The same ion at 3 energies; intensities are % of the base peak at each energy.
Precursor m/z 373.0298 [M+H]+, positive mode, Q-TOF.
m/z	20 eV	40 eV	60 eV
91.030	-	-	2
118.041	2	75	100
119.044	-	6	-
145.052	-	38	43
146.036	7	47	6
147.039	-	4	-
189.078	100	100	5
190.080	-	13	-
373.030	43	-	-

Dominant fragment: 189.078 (C9H9N4O+) at low energy, 118.041 (C6H4N3+) at high energy.
FRAGMENTS	189.078 C9H9N4O+; 146.036 C7H4N3O+; 145.052 C7H5N4+; 118.041 C6H4N3+
FORMULA	C16H13BrN4O2
SMILES	O=C(c1ccc2nc[nH]c2n1)N1CCOc2ccc(Br)cc2C1
